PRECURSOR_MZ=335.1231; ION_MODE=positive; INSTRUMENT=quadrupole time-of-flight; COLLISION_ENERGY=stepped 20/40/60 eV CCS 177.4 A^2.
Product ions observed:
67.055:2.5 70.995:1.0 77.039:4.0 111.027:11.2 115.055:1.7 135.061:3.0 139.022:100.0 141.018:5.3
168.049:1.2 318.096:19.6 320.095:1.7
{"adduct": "[M+H]+", "formula": "C17H19FN2O2S", "smiles": "Cc1cc(C(=O)NCC(Cc2ccc(F)cc2)C(N)=O)c(C)s1"}
